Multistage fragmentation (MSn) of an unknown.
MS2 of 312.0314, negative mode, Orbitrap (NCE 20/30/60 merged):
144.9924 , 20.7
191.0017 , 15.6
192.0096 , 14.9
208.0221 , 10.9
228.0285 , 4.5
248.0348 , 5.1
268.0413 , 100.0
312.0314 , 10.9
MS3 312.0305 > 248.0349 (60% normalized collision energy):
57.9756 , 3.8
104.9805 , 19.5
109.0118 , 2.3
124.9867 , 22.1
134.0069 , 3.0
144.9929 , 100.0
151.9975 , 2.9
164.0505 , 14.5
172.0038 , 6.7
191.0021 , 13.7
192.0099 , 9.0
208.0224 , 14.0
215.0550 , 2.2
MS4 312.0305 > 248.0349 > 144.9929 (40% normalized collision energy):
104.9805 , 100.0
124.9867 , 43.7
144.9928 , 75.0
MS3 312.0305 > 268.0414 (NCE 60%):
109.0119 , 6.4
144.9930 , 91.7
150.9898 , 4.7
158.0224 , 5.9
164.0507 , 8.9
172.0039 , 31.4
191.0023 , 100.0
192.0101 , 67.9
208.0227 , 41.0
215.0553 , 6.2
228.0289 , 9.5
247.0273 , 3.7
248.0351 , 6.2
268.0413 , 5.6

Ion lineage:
C14H9F3NO2S- -(CHFO2)-> C13H8F2NS-
C14H9F3NO2S- -(CO2)-> C13H9F3NS-
What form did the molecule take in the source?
[M-H]-
Deduce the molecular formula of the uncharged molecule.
C14H10F3NO2S
What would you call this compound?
2-{[2-amino-4-(trifluoromethyl)phenyl]sulfanyl}benzoic acid
Resolved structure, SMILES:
Nc1cc(C(F)(F)F)ccc1Sc1ccccc1C(=O)O
